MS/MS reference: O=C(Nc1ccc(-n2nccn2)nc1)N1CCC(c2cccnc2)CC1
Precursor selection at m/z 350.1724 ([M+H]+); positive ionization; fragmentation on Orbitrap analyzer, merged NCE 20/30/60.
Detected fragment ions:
mz_array <- c(106.0396, 134.0345, 137.0342, 161.0454, 163.1228, 188.0565, 189.1022, 350.1717)
intensity_array <- c(3.2, 14.9, 7.3, 61.9, 31.1, 100.0, 2.2, 10.3)
assignment <- c("C5H4N3+", "C6H4N3O+", NA, NA, "C10H15N2+", "C8H6N5O+", "C11H13N2O+", "C18H20N7O+")
